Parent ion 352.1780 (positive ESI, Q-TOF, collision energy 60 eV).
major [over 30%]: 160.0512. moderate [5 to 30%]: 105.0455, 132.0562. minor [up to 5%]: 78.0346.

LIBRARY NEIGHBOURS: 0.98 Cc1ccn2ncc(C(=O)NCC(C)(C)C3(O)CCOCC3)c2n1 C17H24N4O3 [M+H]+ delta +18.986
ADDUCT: [M+H]+
FORMULA: C19H21N5O2
SMILES: Cc1ccn2ncc(C(=O)N3CCC(Oc4ncccc4C)CC3)c2n1
